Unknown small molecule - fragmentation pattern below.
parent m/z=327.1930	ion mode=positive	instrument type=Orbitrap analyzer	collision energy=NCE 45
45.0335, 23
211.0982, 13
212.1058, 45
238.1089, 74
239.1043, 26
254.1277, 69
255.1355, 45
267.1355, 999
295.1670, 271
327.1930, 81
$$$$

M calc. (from [M+H]+): 327.1930 - 1.0073 = 326.1857 Da
With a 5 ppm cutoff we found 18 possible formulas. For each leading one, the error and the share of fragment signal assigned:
C19H25F3O -0.1 ppm, 92%
C17H22N6O +0.7 ppm, 100%
C13H27FN2O6 +1.3 ppm, 100%
C14H31FN2OS2 -1.4 ppm, 100%
C9H26N8O3S +2.7 ppm, 100%
Equal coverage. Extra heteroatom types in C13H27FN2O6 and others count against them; C17H22N6O stands (+0.7 ppm, RDBE 10).
The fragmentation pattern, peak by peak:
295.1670 C16H19N6+, loss of methanol (CH4O)
267.1355 C14H15N6+, loss of C3H8O
255.1355 C13H15N6+, loss of C4H8O
238.1089 C13H12N5+, loss of C4H11NO
Here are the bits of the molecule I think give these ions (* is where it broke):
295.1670 *CCCNc1nc(Nc2ccccc2C)c2cnn(C)c2n1
267.1355 *CNc1nc(Nc2ccccc2C)c2cnn(C)c2n1
255.1355 *Nc1nc(Nc2ccccc2C)c2cnn(C)c2n1
238.1089 *c1nc(Nc2ccccc2C)c2cnn(C)c2n1
The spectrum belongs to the C17H22N6O compound COCCCNc1nc(Nc2ccccc2C)c2cnn(C)c2n1.
